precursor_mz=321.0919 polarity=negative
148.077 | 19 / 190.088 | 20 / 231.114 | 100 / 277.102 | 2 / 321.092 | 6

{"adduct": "[M-H]-", "neutral_mass": "322.0987", "candidate_formulas": "C15H18N2O4S (+1.4 ppm), C11H22F3O3PS (+3.8 ppm), C12H17ClF2N4O2 (-5.1 ppm), C13H21ClFN2O2P (-6.7 ppm), C14H21F2O2PS (+7.4 ppm); 68 CHNOPSFCl formulas within 10 ppm", "formula": "C15H18N2O4S", "fragments": "231.114 C13H15N2O2-, 190.088 C11H12NO2-, 148.077 C9H10NO-", "groups": "carboxylic acid, amide, thioether, benzene ring", "name": "3-[4-(acetamidomethyl)benzamido]thiolane-3-carboxylic acid", "smiles": "CC(=O)NCc1ccc(C(=O)NC2(C(=O)O)CCSC2)cc1", "instrument": "Bruker timsTOF Pro 2", "collision_energy": "20/40/60 eV combined", "ccs": "187.0"}
